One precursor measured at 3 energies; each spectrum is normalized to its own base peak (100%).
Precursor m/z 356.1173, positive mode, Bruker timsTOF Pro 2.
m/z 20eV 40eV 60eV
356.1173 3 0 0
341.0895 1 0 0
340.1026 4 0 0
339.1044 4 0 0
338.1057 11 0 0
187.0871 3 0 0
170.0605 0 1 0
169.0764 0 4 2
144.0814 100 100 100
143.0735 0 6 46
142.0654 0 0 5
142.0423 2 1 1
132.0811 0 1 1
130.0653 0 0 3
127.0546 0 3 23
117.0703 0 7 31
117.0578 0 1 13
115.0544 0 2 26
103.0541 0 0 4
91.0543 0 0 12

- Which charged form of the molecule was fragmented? [M+H]+
- What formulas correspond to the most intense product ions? 338.1057 C19H17ClN3O+; 144.0814 C10H10N+; 143.0735 C10H9N+; 127.0546 C10H7+; 117.0578 C8H7N+; 115.0544 C9H7+; 91.0543 C7H7+
- Molecular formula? C19H18ClN3O2
- Please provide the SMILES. Cc1ccc(NC(=O)C(=O)NCCc2c[nH]c3ccccc23)cc1Cl
- Which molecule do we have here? N'-(3-chloro-4-methylphenyl)-N-[2-(1H-indol-3-yl)ethyl]ethanediamide
